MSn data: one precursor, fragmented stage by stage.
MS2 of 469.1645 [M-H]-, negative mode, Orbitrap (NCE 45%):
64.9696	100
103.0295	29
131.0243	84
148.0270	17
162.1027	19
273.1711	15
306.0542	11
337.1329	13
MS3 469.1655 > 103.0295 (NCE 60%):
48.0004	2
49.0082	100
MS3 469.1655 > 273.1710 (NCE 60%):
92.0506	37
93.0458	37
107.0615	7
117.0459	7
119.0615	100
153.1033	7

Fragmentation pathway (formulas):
C22H25N6O4S- -(C16H22N4O4S)-> C6H3N2-
Formula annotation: C22H26N6O4S
Common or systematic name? 1-(1-{[5-(1H-PYRAZOL-5-YL)FURAN-2-YL]SULFONYL}PIPERIDINE-4-CARBONYL)-4-(PYRIDIN-2-YL)PIPERAZINE
Connectivity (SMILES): O=C(C1CCN(S(=O)(=O)c2ccc(-c3ccn[nH]3)o2)CC1)N1CCN(c2ccccn2)CC1
